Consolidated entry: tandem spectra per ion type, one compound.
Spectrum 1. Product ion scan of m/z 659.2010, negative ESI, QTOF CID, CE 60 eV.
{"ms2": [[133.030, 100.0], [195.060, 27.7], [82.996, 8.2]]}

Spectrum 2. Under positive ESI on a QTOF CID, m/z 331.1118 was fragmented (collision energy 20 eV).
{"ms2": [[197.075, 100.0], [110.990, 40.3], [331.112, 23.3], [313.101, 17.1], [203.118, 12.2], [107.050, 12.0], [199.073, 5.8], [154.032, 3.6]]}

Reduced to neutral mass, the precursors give 330.1041 from 659.2010 as [2M-H]-; 330.1045 from 331.1118 as [M+H]+.
Composition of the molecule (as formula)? C17H18N2O3S
Major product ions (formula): from the [M+H]+ precursor, 313.101 C17H17N2O2S+, 203.118 C12H15N2O+, 197.075 C9H13N2OS+, 110.990 C5H3OS+, 107.050 C7H7O+
Any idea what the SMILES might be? c1cscc1C(=O)N1CCN(C(=O)Cc2ccccc2O)CC1
